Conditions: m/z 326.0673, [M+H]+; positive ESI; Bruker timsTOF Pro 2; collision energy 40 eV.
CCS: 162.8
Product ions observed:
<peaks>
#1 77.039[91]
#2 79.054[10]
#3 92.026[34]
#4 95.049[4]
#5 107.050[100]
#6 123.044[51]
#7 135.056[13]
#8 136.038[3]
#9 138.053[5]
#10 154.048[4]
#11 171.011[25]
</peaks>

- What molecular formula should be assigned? C12H14F3NO4S
- Best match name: 1-(4-methoxybenzenesulfonyl)-3-(trifluoromethyl)pyrrolidin-3-ol
- Identify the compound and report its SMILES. C1CC(O)(C(F)(F)F)CN1S(=O)(=O)c1ccc(OC)cc1
